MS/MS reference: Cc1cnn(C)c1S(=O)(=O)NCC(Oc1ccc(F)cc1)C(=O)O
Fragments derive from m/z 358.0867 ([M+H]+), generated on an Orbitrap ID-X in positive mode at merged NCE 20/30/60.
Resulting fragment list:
54.0337 / 26
68.0493 / 14
95.0602 / 54
97.0759 / 100
109.0447 / 29
109.0760 / 70
111.0552 / 13
123.0916 / 14
132.0808 / 19
137.0396 / 92
138.1026 / 13
149.1073 / 17
153.0584 / 30
153.0660 / 22
154.0665 / 19
154.0734 / 37
159.0222 / 67
165.1022 / 14
176.0489 / 20
358.0863 / 40
